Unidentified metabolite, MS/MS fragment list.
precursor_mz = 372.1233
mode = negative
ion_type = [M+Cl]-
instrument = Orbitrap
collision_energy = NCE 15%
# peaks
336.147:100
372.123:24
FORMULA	C18H19N5O2
SMILES	CCOc1nccnc1N1CCC(NC(=O)c2ccc(C#N)cc2)C1
NAME	4-CYANO-N-[1-(3-ETHOXYPYRAZIN-2-YL)PYRROLIDIN-3-YL]BENZAMIDE
